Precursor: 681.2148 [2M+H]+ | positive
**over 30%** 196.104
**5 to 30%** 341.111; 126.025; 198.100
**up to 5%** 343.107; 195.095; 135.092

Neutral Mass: 340.1028
Formula: C14H20N4O2S2
Precursor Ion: C28H41N8O4S4+
Smiles: CCCC1CCc2nc(NS(=O)(=O)c3cnn(C)c3)sc2C1
Name: 1-methyl-N-(6-propyl-4,5,6,7-tetrahydro-1,3-benzothiazol-2-yl)-1H-pyrazole-4-sulfonamide
Instrument: Bruker timsTOF Pro 2
Collision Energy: 60 eV
Ccs: 268.5
